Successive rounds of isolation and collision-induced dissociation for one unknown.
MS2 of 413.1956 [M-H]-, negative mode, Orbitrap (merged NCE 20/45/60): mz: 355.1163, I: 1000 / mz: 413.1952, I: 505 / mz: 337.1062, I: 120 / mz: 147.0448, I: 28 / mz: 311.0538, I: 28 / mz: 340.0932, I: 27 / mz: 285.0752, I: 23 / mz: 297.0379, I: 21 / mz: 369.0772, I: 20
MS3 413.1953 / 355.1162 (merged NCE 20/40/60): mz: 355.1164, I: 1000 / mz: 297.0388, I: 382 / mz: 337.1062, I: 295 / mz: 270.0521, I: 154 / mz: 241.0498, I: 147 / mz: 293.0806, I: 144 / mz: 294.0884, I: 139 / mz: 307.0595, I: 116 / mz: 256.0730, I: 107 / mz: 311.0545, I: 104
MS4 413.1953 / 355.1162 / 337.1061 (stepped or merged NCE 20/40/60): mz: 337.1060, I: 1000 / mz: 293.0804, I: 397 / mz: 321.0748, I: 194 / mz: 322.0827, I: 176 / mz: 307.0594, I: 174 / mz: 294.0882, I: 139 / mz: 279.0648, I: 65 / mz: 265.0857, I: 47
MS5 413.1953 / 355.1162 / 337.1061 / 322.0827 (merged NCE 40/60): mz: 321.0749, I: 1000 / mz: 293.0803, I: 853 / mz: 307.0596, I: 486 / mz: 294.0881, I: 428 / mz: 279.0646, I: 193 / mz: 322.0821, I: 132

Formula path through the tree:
C24H29O6-, minus C4H10 gives C20H19O6-, minus H2O gives C20H17O5-, minus CH3 gives C19H14O5-
Give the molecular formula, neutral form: C24H30O6. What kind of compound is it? 1-benzopyrans. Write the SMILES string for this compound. CC(C)C(=O)c1c(O)cc(O)c2c1OC1=C(C(=O)C(C)(C)C(=O)C1(C)C)C2C(C)C. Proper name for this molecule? Myrtucommulone B. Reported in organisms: Myrtus communis.
